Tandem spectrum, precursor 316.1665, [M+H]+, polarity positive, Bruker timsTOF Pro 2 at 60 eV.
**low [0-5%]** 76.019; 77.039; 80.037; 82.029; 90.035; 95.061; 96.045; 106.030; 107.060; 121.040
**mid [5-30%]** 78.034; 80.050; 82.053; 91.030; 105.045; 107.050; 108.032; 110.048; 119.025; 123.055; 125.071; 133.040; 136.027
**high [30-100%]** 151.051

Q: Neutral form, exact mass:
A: 315.1583
Q: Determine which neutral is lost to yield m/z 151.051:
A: C10H15NO
Q: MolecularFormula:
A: C17H21N3O3
Q: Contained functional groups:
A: urea; benzene ring; pyridine
Q: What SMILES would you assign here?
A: CC(C)Oc1cccc(CNC(=O)Nc2ccc(=O)n(C)c2)c1
Q: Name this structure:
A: 1-(1-methyl-6-oxo-1,6-dihydropyridin-3-yl)-3-{[3-(propan-2-yloxy)phenyl]methyl}urea
